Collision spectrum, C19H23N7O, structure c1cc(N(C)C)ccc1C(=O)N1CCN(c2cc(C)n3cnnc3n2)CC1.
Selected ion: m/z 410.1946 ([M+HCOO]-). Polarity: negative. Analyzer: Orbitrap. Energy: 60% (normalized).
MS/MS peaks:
strong (>30%): 44.998 174.079
medium (5-30%): 147.068
